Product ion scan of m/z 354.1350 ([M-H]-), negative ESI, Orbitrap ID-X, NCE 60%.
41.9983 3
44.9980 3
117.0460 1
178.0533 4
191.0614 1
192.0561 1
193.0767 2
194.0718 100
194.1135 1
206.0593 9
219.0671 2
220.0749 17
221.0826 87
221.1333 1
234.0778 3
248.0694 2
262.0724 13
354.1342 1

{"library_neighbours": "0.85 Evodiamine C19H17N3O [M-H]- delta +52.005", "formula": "C21H17N5O", "precursor_ion": "C21H16N5O-", "fragments": "221.0826 C13H9N4-, 220.0749 C13H8N4-, 194.0718 C12H8N3-", "smiles": "O=C1Nc2cc3[nH]nc(-c4ccncc4)c3cc2CN1Cc1ccccc1"}
